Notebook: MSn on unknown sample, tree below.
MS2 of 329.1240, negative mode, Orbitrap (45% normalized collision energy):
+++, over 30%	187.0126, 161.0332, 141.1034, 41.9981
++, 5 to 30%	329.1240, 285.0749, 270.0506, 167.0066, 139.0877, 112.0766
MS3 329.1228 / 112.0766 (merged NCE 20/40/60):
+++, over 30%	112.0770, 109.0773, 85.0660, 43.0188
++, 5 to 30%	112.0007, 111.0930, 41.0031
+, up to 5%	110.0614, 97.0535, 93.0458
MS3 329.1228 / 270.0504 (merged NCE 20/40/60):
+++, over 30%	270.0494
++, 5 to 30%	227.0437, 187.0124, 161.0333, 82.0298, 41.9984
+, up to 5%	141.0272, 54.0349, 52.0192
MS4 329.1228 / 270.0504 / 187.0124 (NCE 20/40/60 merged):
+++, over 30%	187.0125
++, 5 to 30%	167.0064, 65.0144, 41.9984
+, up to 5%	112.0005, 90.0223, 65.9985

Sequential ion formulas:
C14H16F3N4O2-, minus C8H6F3N3O gives C6H10NO-
C14H16F3N4O2-, minus C3H9N gives C11H7F3N3O2-, minus C4H5NO gives C7H2F3N2O-
- Adduct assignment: [M-H]-
- Identify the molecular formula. C14H17F3N4O2
- What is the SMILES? CC(C)C1C(=O)NCCN1C(=O)Nc1ccc(C(F)(F)F)nc1
